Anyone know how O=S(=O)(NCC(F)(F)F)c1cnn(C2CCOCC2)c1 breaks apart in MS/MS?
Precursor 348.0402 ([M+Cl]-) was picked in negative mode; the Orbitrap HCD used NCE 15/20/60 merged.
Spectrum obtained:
#Ion m/z, Int., annotation
312.0635, 1.00, C10H13F3N3O3S-
151.0870, 0.21, C8H11N2O-
68.9952, 0.18, CF3-
67.0296, 0.13, C3H3N2-
215.0490, 0.06, C8H11N2O3S-
63.9619, 0.04, O2S-
93.0453, 0.03, C5H5N2-
